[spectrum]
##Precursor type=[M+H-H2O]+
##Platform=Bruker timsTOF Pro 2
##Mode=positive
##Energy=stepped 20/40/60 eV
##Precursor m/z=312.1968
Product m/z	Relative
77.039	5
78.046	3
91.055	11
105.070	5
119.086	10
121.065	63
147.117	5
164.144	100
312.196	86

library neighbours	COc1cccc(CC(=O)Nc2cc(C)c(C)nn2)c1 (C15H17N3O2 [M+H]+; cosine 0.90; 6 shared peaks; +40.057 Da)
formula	C20H27NO3
fragments	164.144 C11H18N+, 121.065 C8H9O+, 91.055 C7H7+
diagnostic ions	121.065 = methoxybenzyl; 91.055 = benzyl/tropylium; 77.039 = phenyl
smiles	c1(OC)ccc(CC(=O)NCC2(O)C3CC4CC(C3)CC2C4)cc1
